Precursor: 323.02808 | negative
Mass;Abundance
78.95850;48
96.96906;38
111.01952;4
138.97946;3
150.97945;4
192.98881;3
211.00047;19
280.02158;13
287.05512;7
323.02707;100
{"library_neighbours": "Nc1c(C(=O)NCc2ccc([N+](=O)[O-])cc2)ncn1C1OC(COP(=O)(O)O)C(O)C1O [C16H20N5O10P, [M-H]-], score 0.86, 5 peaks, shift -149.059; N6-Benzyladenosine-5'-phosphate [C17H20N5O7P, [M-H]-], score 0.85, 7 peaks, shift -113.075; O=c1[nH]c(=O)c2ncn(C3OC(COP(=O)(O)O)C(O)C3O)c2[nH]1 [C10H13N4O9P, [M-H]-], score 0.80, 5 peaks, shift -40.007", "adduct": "[M-H]-", "formula": "C9H13N2O9P", "precursor_ion": "C9H12N2O9P-", "fragments": "280.02158 C8H11NO8P-; 150.97945 C3H4O5P-; 111.01952 C4H3N2O2-; 96.96906 H2O4P-; 78.95850 O3P-", "rdbe": "5", "np_class": "Carbohydrates > Nucleosides > Pyrimidine nucleos(t)ides", "smiles": "O=c1ccn(C2OC(COP(=O)(O)O)C(O)C2O)c(=O)[nH]1", "name": "Uridine 5'-monophosphate", "reported_from": "Homo sapiens, Caenorhabditis elegans, Escherichia coli", "instrument": "Orbitrap ID-X", "collision_energy": "NCE 20"}
